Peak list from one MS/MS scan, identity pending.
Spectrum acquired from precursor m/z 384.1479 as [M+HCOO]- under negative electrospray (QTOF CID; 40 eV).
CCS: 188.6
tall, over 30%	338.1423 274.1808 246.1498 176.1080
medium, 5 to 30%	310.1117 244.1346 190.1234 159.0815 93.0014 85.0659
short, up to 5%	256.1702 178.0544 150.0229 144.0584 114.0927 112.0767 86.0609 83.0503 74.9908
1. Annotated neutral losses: CH2O2 (formic acid from the adduct) to 338.1423; C3H6O2 (C3H6O2 (methyl acetate or propionic acid)) to 310.1117
2. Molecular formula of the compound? C17H25NO4S
3. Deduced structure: CC(C)(CC(=O)NCC1(O)CCS(=O)(=O)CC1)c1ccccc1
